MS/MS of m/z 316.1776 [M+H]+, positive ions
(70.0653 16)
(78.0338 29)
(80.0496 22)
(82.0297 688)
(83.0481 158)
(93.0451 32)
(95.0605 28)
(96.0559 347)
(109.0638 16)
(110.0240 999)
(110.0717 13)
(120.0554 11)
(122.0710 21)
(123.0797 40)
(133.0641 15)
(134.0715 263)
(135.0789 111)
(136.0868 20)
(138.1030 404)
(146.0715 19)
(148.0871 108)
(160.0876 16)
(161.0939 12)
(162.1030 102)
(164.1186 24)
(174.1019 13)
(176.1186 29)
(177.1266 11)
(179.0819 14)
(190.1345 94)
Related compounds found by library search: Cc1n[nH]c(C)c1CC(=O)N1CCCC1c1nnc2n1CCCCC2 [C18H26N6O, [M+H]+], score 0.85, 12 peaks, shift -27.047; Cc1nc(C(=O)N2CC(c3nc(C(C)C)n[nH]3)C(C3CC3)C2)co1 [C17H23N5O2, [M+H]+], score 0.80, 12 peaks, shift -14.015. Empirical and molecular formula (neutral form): C16H21N5O2. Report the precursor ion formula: C16H22N5O2+. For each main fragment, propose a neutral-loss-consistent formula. 138.1030 C7H12N3+; 134.0715 C7H8N3+; 110.0240 C5H4NO2+; 96.0559 C4H6N3+; 82.0297 C4H4NO+. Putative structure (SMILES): Cc1cc(C(=O)N2CCCC2c2nnc3n2CCCCC3)on1. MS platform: Bruker timsTOF Pro 2. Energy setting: 60 eV. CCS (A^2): 176.5.
